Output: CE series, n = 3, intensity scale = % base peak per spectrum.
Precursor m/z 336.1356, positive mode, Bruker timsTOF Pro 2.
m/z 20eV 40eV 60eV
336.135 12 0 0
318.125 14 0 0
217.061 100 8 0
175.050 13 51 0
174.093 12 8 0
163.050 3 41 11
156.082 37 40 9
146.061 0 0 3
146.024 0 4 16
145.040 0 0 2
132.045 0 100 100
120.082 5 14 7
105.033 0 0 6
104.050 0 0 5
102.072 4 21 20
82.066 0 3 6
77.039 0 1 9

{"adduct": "[M+H]+", "fragments": "318.125 C16H17FN3O3+; 217.061 C11H9N2O3+; 175.050 C9H7N2O2+; 174.093 C8H13FNO2+; 163.050 C8H7N2O2+; 156.082 C8H11FNO+; 146.024 C8H4NO2+; 120.082 C5H11FNO+", "formula": "C16H18FN3O4", "smiles": "O=C(CCn1c(=O)[nH]c(=O)c2ccccc21)N1CC(F)CC1CO"}
